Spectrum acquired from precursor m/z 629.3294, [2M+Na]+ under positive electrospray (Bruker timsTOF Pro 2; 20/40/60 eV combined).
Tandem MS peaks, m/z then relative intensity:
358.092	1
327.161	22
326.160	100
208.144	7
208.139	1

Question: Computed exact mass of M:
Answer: 303.1695
Question: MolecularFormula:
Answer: C15H21N5O2
Question: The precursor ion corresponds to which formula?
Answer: C30H42N10NaO4+
Question: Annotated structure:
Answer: CN(C)C(=O)N1CCN(C(=O)c2cc(C#N)c[nH]2)C(C)(C)C1
